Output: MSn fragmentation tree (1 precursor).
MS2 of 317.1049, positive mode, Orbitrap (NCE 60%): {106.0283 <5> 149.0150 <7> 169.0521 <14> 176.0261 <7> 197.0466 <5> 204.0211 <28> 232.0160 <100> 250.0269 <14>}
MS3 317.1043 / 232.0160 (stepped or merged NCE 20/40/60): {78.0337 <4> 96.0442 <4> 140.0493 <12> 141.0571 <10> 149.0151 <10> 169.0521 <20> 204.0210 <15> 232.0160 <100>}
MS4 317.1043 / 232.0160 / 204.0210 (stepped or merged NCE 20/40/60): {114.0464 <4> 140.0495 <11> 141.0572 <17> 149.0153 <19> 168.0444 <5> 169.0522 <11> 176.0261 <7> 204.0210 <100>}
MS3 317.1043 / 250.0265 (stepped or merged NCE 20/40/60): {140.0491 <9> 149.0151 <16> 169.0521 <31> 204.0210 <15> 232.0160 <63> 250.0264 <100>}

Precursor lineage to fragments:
C17H18ClN2O2+, minus C5H11N gives C12H7ClNO2+, minus CO gives C11H7ClNO+
{"adduct": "[M+H]+", "formula": "C17H17ClN2O2", "smiles": "Cc1ccc(NCN2C(=O)C3C4C=CC(C4)C3C2=O)cc1Cl"}
